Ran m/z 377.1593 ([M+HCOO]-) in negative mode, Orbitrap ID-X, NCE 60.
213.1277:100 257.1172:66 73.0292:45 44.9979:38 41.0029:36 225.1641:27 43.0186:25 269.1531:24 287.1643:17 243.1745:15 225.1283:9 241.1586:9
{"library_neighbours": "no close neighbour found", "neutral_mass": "332.1624", "candidate_formulas": "C14H24F4O4 (+0.1 ppm), C17H23F3O3 (+3.5 ppm), C19H24O5 (-3.8 ppm), C15H20N6O3 (+4.2 ppm); 23 CHNOPSFCl formulas within 5 ppm", "formula": "C19H24O5", "class": "Prenol lipids / Diterpenoids", "np_class": "Terpenoids > Diterpenoids", "smiles": "C=C1CC23CC1CCC2C12CCC(O)C(C)(C(=O)O1)C2C3C(=O)O", "name": "Gibberellin A4", "reported_from": "Pisum sativum, Pinus sylvestris, Pinus attenuata, Gibberella fujikuroi and others"}
